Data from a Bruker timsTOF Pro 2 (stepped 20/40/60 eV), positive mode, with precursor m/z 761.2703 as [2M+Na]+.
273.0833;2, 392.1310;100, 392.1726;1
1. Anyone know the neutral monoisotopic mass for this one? 369.1413
2. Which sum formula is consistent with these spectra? C16H18F3N5O2
3. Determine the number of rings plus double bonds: 9
